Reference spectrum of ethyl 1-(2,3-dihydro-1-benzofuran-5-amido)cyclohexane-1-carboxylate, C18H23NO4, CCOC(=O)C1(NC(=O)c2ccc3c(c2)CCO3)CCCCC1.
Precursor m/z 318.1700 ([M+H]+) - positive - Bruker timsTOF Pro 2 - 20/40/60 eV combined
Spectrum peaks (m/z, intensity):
abundant [over 30%]: 147.0447 [C9H7O2+] | less abundant [5 to 30%]: 91.0543 [C7H7+], 119.0495 [C8H7O+] | low abundance [up to 5%]: 244.1337 [C15H18NO2+]
CCS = 176.1
